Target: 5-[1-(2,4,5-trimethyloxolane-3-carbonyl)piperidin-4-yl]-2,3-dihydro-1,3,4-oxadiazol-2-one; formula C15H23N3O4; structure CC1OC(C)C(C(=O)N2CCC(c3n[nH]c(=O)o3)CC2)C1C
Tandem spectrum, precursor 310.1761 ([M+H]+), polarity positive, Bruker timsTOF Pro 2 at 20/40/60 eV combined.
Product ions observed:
MEDIUM (5-30%):
292.1663, 196.0724, 266.1505, 168.0770, 95.0860
TALL (above 30% of base peak):
310.1769, 170.0928, 97.0649
